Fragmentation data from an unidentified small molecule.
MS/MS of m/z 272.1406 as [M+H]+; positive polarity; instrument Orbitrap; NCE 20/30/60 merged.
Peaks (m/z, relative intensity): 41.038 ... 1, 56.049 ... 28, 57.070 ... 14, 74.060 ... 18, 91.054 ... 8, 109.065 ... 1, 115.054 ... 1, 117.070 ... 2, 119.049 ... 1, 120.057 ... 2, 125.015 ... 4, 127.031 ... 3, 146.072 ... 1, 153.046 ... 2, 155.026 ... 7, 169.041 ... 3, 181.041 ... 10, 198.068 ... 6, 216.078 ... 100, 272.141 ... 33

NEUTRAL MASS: 271.1339
FRAGMENTS: 216.078 C10H15ClNO2+, 198.068 C10H13ClNO+, 181.041 C10H10ClO+, 155.026 C8H8ClO+, 91.054 C7H7+, 74.060 C3H8NO+, 57.070 C4H9+, 56.049 C3H6N+
NEUTRAL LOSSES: C4H8 (butene) to 216.078
FORMULA: C14H22ClNO2
CLASS: Phenol ethers
SMILES: O(CC(O)CNC(C)(C)C)c1cc(C)ccc1Cl
NAME: Bupranolol
